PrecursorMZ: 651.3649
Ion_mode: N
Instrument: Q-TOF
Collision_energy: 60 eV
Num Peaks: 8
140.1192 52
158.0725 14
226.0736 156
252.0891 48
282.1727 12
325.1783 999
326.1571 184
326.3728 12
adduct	[2M-H]-
formula	C17H22N6O
smiles	CC(C)CC(CN)Nc1nc2c(cnn2-c2ccccc2)c(=O)[nH]1
